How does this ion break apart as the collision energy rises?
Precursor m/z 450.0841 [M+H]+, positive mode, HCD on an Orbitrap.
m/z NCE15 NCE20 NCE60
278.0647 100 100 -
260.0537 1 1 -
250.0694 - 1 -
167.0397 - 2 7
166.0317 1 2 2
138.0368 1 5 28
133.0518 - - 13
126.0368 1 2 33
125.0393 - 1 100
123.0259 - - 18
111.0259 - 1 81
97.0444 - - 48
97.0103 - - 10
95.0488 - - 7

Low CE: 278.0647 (C14H13FNO2S+) most intense. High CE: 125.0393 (C7H6FO+) most intense.
Fragments: 278.0647 C14H13FNO2S+; 138.0368 C7H8NS+; 133.0518 C8H7NO+; 126.0368 C6H8NS+; 125.0393 C7H6FO+; 111.0259 C6H7S+; 97.0444 C6H6F+; 97.0103 C5H5S+
Formula: C21H20FNO5S2
Smiles: COc1ccc(S(=O)(=O)C(CNC(=O)COc2ccccc2F)c2cccs2)cc1
